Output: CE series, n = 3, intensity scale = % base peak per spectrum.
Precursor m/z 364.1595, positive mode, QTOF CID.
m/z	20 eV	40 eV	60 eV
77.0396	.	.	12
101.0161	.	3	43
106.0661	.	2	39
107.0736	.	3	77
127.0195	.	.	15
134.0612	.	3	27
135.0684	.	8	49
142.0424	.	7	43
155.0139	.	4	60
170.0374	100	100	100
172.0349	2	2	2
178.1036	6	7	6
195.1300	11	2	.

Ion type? [M+H]+
Q: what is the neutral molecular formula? C19H23ClFN3O
Assigned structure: C1CN(c2cccc(F)c2)CCC1NC(C)c1cnc(OC)c(Cl)c1
